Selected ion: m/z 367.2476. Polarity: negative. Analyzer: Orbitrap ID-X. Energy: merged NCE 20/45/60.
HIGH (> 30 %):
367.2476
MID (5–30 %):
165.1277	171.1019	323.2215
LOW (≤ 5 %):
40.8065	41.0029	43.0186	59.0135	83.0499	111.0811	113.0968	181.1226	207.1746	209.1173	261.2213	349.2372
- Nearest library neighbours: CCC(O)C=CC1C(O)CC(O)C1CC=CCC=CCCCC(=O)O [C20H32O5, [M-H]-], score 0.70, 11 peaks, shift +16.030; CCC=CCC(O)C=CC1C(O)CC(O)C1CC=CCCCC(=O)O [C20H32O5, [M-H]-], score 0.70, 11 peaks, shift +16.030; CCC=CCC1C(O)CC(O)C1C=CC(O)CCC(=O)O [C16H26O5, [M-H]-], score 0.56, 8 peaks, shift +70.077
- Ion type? [M-H]-
- Candidate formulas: C16H37ClN4O3 (-1.5 ppm), C19H38F2O2S (-3.2 ppm), C21H36O5 (-3.8 ppm), C17H32F4N4 (-3.9 ppm); 12 CHNOPSFCl formulas within 5 ppm
- From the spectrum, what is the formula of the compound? C21H36O5
- Any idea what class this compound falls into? Fatty Acyls / Eicosanoids
- Functional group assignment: carboxylic acid, alcohol
- Report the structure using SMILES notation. C(CCC=CCC1C(O)CC(O)C1C=CC(C)(O)CCCCC)C(=O)O
- Name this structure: Carboprost
